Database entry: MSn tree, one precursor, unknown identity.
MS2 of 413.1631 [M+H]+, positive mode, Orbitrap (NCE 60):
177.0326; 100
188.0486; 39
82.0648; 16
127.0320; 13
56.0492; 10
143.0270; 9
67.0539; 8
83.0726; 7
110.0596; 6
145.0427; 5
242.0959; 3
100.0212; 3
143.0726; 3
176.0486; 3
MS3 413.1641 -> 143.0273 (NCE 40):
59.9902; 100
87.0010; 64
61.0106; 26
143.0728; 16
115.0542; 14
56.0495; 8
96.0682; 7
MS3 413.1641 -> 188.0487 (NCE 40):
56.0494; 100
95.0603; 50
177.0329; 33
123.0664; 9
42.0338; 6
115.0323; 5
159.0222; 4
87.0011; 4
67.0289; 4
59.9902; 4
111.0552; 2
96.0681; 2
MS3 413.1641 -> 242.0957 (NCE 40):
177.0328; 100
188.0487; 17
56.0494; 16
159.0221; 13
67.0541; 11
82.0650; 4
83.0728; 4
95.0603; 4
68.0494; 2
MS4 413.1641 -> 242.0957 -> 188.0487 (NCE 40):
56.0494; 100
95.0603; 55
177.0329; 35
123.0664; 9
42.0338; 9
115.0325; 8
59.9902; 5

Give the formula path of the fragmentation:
C21H25N4O3S+ -(C16H18N2O2)-> C5H7N2OS+
C21H25N4O3S+ -(C15H15NO)-> C6H10N3O2S+
C21H25N4O3S+ -(C11H9NO)-> C10H16N3O2S+ -(C4H6)-> C6H10N3O2S+
Formula: C21H24N4O3S
Smiles: CCn1cnc(S(=O)(=O)N2CCC(C(=O)Nc3cccc4ccccc34)CC2)c1
Name: 1-[(1-ETHYL-1H-IMIDAZOL-4-YL)SULFONYL]-N-(NAPHTHALEN-1-YL)PIPERIDINE-4-CARBOXAMIDE
